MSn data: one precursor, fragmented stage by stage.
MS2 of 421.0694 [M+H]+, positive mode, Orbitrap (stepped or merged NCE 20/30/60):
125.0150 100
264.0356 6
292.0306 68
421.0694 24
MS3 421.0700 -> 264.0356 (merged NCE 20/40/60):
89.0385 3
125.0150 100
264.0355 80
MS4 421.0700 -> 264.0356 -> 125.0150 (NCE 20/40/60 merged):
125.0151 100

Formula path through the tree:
C19H16ClF2N4OS+ -(C7H5F2NO)-> C12H11ClN3S+ -(C5H5N3S)-> C7H6Cl+
{"formula": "C19H15ClF2N4OS", "smiles": "C(Nc1cc(SCC(=O)Nc2cc(F)ccc2F)ncn1)c1ccc(Cl)cc1"}
